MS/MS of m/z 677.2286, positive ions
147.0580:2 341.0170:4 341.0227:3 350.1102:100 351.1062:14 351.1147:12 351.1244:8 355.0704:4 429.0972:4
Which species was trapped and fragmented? [2M+Na]+. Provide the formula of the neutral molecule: C15H16F3N3O2. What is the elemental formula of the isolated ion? C30H32F6N6NaO4+. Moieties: amide; piperidine; furan; pyrazole; trifluoromethyl. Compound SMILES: Cc1ccc(C(=O)N2CCCC(c3cc(C(F)(F)F)[nH]n3)C2)o1. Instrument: Bruker timsTOF Pro 2. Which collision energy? 40 eV. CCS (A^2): 239.7.
